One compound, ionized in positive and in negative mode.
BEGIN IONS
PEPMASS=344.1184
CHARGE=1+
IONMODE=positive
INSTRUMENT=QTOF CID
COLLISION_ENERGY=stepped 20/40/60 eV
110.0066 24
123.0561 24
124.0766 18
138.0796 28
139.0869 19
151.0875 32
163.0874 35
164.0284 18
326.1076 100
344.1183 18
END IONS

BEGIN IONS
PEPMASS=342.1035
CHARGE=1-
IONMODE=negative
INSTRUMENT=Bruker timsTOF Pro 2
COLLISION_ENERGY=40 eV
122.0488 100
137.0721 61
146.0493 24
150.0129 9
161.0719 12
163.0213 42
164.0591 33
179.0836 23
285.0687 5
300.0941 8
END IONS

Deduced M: 343.1111 from 344.1184 as [M+H]+; 343.1108 from 342.1035 as [M-H]-.
formula	C16H17N5O2S
fragments	from the [M-H]- precursor, 300.0941 C14H14N5OS-, 179.0836 C9H11N2O2-, 161.0719 C9H9N2O-, 150.0129 C6H4N3S-, 137.0721 C7H9N2O-
name	N-[4-methoxy-2-({[3-(thiophen-2-yl)-1H-1,2,4-triazol-5-yl]methyl}amino)phenyl]acetamide
smiles	COc1ccc(NC(C)=O)c(NCc2nc(-c3cccs3)n[nH]2)c1
